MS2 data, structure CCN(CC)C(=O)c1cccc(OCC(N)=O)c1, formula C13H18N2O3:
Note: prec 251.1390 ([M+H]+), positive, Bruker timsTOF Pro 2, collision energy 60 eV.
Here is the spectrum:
74.0168 12
75.0244 60
77.0401 100
79.0557 20
91.0558 16
93.0346 60
103.0558 10
104.0502 12
105.0346 26
107.0505 8
120.0454 16
121.0292 35
CCS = 155.4
